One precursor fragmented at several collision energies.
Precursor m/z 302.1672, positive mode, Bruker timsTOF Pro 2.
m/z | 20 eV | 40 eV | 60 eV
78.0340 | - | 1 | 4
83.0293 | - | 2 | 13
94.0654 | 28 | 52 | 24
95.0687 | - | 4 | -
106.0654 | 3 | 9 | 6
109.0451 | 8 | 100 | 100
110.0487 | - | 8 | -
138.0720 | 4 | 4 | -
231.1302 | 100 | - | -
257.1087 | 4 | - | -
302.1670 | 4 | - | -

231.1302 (C14H16FN2+) rules the low-energy spectrum, and 109.0451 (C7H6F+) rules the high-energy one.
Note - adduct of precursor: [M+H]+
Peak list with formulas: 231.1302 C14H16FN2+; 109.0451 C7H6F+; 94.0654 C6H8N+
Which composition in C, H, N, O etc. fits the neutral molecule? C17H20FN3O
Structure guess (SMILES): CCNC(=O)N(CCc1ccccn1)Cc1ccc(F)cc1
